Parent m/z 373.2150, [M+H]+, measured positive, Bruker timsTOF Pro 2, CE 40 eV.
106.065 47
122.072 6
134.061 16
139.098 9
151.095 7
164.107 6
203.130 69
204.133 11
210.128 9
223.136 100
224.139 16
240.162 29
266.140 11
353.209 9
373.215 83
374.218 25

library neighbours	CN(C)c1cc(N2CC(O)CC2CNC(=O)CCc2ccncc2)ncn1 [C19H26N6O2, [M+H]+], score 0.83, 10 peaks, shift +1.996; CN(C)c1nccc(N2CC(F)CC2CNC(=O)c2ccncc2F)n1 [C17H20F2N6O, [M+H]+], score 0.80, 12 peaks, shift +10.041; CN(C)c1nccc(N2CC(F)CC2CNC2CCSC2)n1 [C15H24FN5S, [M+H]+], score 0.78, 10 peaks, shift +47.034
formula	C19H25FN6O
rdbe	10
smiles	CC(C(=O)NCC1CC(F)CN1c1ccnc(N(C)C)n1)c1cccnc1
